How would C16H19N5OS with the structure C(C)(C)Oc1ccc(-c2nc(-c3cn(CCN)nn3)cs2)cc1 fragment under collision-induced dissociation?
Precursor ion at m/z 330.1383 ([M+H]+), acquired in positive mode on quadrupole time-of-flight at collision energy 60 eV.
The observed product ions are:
(70.996, 376)|(80.050, 244)|(82.995, 128)|(85.011, 104)|(86.007, 236) <C3H4NS+>|(93.045, 104)|(97.011, 100)|(98.006, 134)|(107.061, 379)|(108.068, 693)|(112.022, 99)|(113.018, 188)|(120.045, 1000)|(124.022, 69)|(137.006, 449)|(161.072, 147)|(163.020, 74)|(190.032, 385)|(202.033, 239) <C11H8NOS+>|(203.032, 91)
